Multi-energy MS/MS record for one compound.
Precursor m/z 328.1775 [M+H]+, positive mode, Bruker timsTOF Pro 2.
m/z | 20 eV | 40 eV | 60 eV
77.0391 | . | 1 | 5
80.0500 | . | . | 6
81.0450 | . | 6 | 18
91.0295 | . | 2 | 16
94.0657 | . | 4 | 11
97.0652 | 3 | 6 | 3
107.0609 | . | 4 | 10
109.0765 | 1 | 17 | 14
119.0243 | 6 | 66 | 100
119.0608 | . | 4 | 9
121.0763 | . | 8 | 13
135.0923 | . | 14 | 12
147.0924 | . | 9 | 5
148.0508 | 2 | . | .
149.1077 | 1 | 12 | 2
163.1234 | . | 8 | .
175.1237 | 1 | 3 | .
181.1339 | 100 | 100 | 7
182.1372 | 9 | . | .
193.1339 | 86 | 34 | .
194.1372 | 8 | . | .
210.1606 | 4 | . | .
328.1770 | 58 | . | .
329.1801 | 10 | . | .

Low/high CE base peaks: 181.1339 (C10H17N2O+) / 119.0243 (C6H3N2O+).
Annotated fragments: 193.1339 C11H17N2O+; 181.1339 C10H17N2O+; 149.1077 C9H13N2+; 135.0923 C8H11N2+; 121.0763 C7H9N2+; 119.0243 C6H3N2O+; 109.0765 C6H9N2+; 94.0657 C6H8N+. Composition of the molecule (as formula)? C17H21N5O2. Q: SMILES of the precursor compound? C(NC(=O)c1c[nH]c(C#N)c1)C1CCCOC1c1ccnn1CC.
